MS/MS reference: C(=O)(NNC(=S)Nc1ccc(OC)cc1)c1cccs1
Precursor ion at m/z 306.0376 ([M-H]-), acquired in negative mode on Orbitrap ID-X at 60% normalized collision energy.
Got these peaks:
tall [above 30% of base peak]:
57.0091 [CHN2O-], 82.9958 [C4H3S-], 132.0327, 141.0127 [C5H5N2OS-]
medium [5-30%]:
57.9754 [CNS-], 94.9959 [C5H3S-], 147.0562, 150.9969
short [below 5%]:
41.9983 [CNO-], 123.0021 [C5H3N2S-], 134.0246, 173.0231
